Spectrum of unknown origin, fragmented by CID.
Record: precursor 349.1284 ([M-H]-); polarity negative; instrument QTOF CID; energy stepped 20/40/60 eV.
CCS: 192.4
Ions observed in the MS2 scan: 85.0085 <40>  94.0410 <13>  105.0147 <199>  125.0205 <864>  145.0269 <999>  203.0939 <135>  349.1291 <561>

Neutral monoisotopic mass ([M-H]-): 349.1284 + 1.0073 = 350.1357 Da
Taking C17H17F3N4O from the 75 candidates at 10 ppm (+0.7 ppm error, RDBE 10).
Product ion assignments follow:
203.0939 C10H11N4O-, loss of C7H5F3
145.0269 C7H4F3-, loss of C10H12N4O
125.0205 C7H3F2-, loss of C10H13FN4O
105.0147 C7H2F-, loss of C10H14F2N4O
Our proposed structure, O=C(NCC1CCCN1c1cccnn1)c1cccc(C(F)F)c1F, matches the formula C17H17F3N4O.
